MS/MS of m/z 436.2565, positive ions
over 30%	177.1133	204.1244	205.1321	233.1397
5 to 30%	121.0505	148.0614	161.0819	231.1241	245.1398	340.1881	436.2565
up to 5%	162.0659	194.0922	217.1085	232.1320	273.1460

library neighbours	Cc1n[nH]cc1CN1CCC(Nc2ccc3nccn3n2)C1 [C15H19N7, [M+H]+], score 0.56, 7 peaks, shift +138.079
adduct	[M+H]+
neutral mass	435.2495
candidate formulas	C22H29N9O (-0.7 ppm), C19H38N3O6P (-1.4 ppm), C20H38ClN3O5 (-1.8 ppm), C18H37ClF3N3O3 (+3.8 ppm); 34 CHNOPSFCl formulas within 5 ppm
formula	C22H29N9O
fragments	233.1397 C12H17N4O+; 205.1321 C10H15N5+; 177.1133 C9H13N4+
rdbe	13
smiles	n1nc(N2CCCC2)ccc1C(=O)N(C)C1CN(c2ccc3nnc(C(C)(C)C)n3n2)C1
instrument	Orbitrap ID-X
collision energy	merged NCE 20/30/60
